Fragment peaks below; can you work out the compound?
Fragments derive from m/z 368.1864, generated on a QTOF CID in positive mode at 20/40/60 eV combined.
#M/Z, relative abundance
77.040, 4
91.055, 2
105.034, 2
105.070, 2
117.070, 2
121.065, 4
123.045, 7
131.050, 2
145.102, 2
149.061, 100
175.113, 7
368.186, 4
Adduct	[M+H]+
Formula	C22H25NO4
Groups	amide; benzene ring
Smiles	Cc1ccc(C2(C(=O)NCc3ccc4c(c3)OCCO4)CCOCC2)cc1
Name	N-[(2,3-dihydro-1,4-benzodioxin-6-yl)methyl]-4-(4-methylphenyl)oxane-4-carboxamide
